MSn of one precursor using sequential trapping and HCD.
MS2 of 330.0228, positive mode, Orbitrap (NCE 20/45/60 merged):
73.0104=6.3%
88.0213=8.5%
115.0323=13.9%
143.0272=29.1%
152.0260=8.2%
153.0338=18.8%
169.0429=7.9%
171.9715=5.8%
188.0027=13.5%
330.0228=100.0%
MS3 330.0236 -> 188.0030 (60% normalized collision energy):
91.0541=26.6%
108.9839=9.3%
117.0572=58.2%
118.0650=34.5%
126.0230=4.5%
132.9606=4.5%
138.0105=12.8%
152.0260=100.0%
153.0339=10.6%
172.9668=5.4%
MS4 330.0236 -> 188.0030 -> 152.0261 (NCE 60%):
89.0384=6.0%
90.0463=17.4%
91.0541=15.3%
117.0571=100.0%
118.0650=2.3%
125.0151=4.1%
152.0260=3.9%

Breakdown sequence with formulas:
C13H14Cl2N3OS+ -(C5H6N2OS)-> C8H8Cl2N+ -(ClH)-> C8H7ClN+
adduct	[M+H]+
formula	C13H13Cl2N3OS
name	2-[4-(3,4-dichlorophenyl)-1-piperazinyl]-1,3-thiazol-4(5H)-one
smiles	O=C1CSC(N2CCN(c3ccc(Cl)c(Cl)c3)CC2)=N1
